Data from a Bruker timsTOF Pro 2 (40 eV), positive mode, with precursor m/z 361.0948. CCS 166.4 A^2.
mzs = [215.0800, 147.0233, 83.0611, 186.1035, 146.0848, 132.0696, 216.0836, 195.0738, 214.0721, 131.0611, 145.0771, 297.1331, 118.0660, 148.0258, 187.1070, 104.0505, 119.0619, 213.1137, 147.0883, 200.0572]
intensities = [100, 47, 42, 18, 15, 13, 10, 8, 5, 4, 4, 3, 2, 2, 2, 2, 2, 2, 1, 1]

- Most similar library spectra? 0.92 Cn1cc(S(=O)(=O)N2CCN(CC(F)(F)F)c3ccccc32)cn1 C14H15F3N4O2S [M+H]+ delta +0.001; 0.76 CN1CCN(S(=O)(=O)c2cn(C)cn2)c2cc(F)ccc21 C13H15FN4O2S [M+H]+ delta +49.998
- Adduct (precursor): [M+H]+
- Deduce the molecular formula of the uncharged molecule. C14H15F3N4O2S
- Propose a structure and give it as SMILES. Cn1cnc(S(=O)(=O)N2CCN(CC(F)(F)F)c3ccccc32)c1
- Name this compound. 1-[(1-methyl-1H-imidazol-4-yl)sulfonyl]-4-(2,2,2-trifluoroethyl)-1,2,3,4-tetrahydroquinoxaline
